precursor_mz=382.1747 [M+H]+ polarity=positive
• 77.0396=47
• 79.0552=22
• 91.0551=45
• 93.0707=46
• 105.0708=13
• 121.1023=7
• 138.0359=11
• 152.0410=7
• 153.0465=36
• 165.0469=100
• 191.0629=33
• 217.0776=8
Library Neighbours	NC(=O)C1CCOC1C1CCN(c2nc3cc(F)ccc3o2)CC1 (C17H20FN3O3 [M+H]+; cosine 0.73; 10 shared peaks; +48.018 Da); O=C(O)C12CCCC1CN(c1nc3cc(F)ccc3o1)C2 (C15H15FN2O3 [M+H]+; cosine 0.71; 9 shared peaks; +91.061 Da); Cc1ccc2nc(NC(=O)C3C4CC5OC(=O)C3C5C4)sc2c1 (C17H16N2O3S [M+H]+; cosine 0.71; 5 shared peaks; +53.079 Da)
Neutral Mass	381.1664
Formula	C19H22F3N3O2
Fragments	217.0776 C12H10FN2O+, 77.0396 C3H6FO+
Groups	amide, benzene ring, piperidine, aryl fluoride
Smiles	FC(C)(F)C(=O)NC1C2CCCN(c3nc4c(F)cccc4o3)C2C1(C)C
Instrument	Bruker timsTOF Pro 2
Collision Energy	60 eV
Ccs	188.0
